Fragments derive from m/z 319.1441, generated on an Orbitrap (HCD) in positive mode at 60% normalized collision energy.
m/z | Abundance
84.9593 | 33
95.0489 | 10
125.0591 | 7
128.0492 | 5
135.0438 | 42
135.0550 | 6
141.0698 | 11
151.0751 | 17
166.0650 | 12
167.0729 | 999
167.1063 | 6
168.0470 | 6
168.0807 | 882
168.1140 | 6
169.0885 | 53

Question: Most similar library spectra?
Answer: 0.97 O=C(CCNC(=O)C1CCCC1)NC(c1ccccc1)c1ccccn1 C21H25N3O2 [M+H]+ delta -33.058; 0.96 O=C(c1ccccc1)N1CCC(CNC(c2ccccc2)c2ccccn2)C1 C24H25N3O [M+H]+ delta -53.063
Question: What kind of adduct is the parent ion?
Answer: [M+H]+
Question: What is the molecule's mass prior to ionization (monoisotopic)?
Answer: 318.1368
Question: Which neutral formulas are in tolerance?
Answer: C20H18N2O2 (0.0 ppm), C9H23FN4O5S (-1.6 ppm), C14H23ClF4O (-1.7 ppm), C13H18N8S (-2.2 ppm); 22 CHNOPSFCl formulas within 5 ppm
Question: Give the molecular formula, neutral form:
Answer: C20H18N2O2
Question: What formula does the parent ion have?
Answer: C20H19N2O2+
Question: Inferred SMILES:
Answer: COc1ccc(C(=O)NN(c2ccccc2)c2ccccc2)cc1
Question: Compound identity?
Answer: 4-methoxy-N',N'-diphenylbenzohydrazide
